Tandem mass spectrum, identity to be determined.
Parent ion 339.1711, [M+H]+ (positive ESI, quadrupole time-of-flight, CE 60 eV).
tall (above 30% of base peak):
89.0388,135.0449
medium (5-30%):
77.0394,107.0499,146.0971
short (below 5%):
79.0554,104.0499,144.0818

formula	C20H22N2O3
name	3-(hydroxymethyl)-N-methyl-N-(2-oxo-1-phenylpiperidin-3-yl)benzamide
smiles	CN(C(=O)c1cccc(CO)c1)C1CCCN(c2ccccc2)C1=O
